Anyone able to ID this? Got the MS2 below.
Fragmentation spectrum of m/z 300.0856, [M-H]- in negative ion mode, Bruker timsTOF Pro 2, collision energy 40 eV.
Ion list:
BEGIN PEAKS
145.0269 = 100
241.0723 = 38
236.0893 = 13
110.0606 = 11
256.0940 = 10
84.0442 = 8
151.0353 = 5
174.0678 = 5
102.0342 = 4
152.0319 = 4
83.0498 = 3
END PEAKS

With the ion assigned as [M-H]-, the free molecule has mass 300.0856 + 1.0073 = 301.0929.
Formula: C14H14F3NO3, +1.0 ppm, RDBE 7 (one of 43 candidates at 10 ppm).
Annotated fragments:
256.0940 C13H13F3NO-, loss of carbon dioxide (CO2)
241.0723 C12H10F3NO-, loss of C2H3O2
236.0893 C13H12F2NO-, loss of CHFO2
151.0353 C9H5F2-, loss of C5H8FNO3
145.0269 C7H4F3-, loss of C7H9NO3
110.0606 C6H8NO-, loss of C8H5F3O2
84.0442 C4H6NO-, loss of C10H7F3O2
Here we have 2-({1-[4-(trifluoromethyl)phenyl]ethyl}carbamoyl)cyclopropane-1-carboxylic acid, C14H14F3NO3, whose SMILES is CC(NC(=O)C1CC1C(=O)O)c1ccc(C(F)(F)F)cc1.
